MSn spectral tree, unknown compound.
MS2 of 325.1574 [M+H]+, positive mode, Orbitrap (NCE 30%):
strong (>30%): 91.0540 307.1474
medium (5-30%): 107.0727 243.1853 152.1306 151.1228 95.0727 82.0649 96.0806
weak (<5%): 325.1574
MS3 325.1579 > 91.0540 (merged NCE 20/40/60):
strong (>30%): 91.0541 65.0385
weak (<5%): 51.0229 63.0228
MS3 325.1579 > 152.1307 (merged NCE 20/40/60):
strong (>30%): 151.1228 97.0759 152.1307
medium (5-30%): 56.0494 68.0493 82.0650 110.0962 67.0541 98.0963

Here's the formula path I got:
C16H25N2O3S+ -(C9H18N2O3S)-> C7H7+
C16H25N2O3S+ -(C7H9O3S)-> C9H16N2+
Formula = C16H24N2O3S
Smiles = O=S(=O)(Cc1ccccc1)N1CCN(CC(O)C2CC2)CC1
Name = 1-cyclopropyl-2-(4-phenylmethanesulfonylpiperazin-1-yl)ethan-1-ol
